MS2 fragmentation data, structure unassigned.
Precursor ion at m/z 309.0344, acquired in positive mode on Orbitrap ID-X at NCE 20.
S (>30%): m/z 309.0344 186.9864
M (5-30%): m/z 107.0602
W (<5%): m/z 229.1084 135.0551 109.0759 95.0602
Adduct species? [M+H]+
Molecular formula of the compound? C12H13BrN4O
Structure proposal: Cc1nn(CC(=O)Nc2cccnc2)c(C)c1Br
